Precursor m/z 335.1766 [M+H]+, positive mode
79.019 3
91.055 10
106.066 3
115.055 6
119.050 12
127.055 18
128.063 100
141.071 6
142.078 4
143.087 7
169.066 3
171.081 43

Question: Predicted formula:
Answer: C21H22N2O2
Question: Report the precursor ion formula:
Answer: C21H23N2O2+
Question: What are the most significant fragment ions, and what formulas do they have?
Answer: 171.081 C12H11O+; 143.087 C11H11+; 141.071 C11H9+; 128.063 C10H8+; 127.055 C10H7+; 119.050 C8H7O+; 115.055 C9H7+; 91.055 C7H7+
Question: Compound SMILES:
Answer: Cc1ccc(-c2ccc(CNc3cccc(C(=O)N(C)C)c3)o2)cc1
Question: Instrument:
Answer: Bruker timsTOF Pro 2
Question: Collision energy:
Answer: 60 eV
Question: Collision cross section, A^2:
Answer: 179.7
